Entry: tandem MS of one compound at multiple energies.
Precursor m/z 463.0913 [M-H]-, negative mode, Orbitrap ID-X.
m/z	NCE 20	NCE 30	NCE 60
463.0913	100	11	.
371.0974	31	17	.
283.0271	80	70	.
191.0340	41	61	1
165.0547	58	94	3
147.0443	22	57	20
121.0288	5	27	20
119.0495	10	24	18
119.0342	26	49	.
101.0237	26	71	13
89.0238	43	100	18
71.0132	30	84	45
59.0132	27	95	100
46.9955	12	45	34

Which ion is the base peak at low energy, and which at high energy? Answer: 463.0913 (C18H23O12S-) and 59.0132 (C2H3O2-), respectively.
{"formula": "C18H24O12S", "class": "Lipids and lipid-like molecules > Prenol lipids", "np_class": "Terpenoids; Monoterpenoids; Iridoids monoterpenoids", "smiles": "CSC(=O)OCC1=CC(O)C2C(C(=O)O)=COC(OC3OC(CO)C(O)C(O)C3O)C12", "name": "paederosidic acid", "reported_from": "Paederia scandens, Paederia foetida, Saprosma scortechinii"}
